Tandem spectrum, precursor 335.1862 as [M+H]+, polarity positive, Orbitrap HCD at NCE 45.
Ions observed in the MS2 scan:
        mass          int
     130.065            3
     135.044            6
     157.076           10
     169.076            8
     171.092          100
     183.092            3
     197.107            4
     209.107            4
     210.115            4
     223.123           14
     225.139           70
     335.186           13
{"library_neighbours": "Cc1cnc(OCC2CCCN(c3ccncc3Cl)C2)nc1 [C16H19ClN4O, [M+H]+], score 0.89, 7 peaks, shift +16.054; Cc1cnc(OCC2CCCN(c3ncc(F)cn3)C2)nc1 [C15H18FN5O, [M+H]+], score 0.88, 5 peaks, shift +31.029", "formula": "C20H22N4O", "smiles": "Cc1cnc(OCC2CCCN(c3ccnc4ccccc34)C2)nc1"}
